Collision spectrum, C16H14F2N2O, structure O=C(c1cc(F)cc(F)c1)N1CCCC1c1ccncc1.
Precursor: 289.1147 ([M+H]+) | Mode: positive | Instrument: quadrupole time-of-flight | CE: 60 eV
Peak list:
{"peak_mz": [79.0418, 80.0496, 93.0576, 94.0650, 113.0203, 119.0609, 141.0153, 141.0265], "intensity": [89, 711, 170, 125, 999, 65, 353, 62]}
Collision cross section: 170.4
